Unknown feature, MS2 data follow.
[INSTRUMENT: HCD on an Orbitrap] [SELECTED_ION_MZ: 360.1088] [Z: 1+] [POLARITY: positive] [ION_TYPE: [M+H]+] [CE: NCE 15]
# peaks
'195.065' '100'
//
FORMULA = C18H17NO7
SMILES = COc1cc(C(=O)OCc2cc(-c3ccco3)on2)cc(OC)c1OC
